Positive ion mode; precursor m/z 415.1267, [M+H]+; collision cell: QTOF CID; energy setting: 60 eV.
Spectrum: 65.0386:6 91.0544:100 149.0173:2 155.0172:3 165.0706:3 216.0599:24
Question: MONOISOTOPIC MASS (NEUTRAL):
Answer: 414.1184
Question: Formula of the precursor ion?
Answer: C20H23N4O2S2+
Question: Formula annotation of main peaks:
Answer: 216.0599 C11H10N3S+; 91.0544 C7H7+
Question: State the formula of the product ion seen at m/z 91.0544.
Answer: C7H7+
Question: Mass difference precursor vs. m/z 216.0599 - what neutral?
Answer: C9H13NO2S
Question: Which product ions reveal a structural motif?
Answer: 91.0544 = benzyl/tropylium
Question: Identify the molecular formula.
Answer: C20H22N4O2S2
Question: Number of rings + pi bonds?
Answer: 12
Question: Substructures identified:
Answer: sulfonamide, thioether, benzene ring
Question: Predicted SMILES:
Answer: CN(C)S(=O)(=O)c1cccc(CSc2nc(C3CC3)n(-c3ccccc3)n2)c1
